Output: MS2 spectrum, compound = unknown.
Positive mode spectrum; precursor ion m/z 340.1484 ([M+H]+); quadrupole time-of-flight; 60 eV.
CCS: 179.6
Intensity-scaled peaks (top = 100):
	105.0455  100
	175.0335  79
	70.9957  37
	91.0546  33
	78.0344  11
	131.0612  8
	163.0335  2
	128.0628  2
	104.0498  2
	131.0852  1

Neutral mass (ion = [M+H]+): 340.1484 - 1.0073 = 339.1411 Da.
Mass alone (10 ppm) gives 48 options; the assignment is C19H21N3OS, error +1.7 ppm, RDBE 11.
Interpreting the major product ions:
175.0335 C9H7N2S+, loss of C10H15NO
91.0546 C7H7+, loss of C12H15N3OS
78.0344 C5H4N+, loss of C14H18N2OS
Annotated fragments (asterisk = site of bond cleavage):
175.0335 *Cc1csc(-c2ccccn2)n1
78.0344 *c1ccccn1
The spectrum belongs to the C19H21N3OS compound CC(CO)(CNCc1csc(-c2ccccn2)n1)c1ccccc1.
